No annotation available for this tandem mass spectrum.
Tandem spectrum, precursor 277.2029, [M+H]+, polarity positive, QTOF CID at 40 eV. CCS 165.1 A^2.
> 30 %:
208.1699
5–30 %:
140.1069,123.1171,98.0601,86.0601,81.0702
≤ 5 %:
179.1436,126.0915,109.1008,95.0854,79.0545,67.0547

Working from [M+H]+: M = 277.2029 - 1.0073 = 276.1956 Da.
Entry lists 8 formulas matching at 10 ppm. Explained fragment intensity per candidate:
C12H25FN4O2 -1.9 ppm, 98%
C15H24N4O +2.2 ppm, 100%
C13H29N2O2P -3.8 ppm, 44%
C8H21FN10 +7.8 ppm, 96%
C12H28N4OS -10.0 ppm, 44%
The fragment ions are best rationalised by C15H24N4O (delta +2.2 ppm, RDBE 6).
Product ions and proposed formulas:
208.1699 C13H22NO+, loss of C2H3N3
123.1171 C9H15+, loss of C6H10N4O
98.0601 C5H8NO+, loss of C10H17N3
86.0601 C4H8NO+, loss of C11H17N3
81.0702 C6H9+, loss of C9H16N4O
Assigned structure CC1(C)CN(C(=O)CCCn2cncn2)C2CCCC21; molecular formula C15H24N4O.
